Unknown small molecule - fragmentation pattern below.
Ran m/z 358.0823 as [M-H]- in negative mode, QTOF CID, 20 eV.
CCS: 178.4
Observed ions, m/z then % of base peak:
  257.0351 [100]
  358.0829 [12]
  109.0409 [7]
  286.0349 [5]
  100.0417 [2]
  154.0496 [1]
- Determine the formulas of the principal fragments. 257.0351 C11H5F4N2O-; 109.0409 C5H5N2O-
- Determine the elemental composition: C15H13F4N3O3
- Structure, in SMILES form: n1oc(C2CC(O)CN2C(C)=O)nc1-c1cc(F)ccc1C(F)(F)F
